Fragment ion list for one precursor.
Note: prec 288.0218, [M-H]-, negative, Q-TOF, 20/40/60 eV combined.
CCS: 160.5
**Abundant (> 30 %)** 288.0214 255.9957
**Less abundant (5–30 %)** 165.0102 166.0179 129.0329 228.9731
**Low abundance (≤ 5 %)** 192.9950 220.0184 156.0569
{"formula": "C10H12ClN3O3S", "groups": "methoxy; aniline nitrogen; sulfonamide; benzene ring; pyrazole; aryl chloride", "smiles": "COCCS(=O)(=O)Nc1ccc2[nH]ncc2c1Cl"}
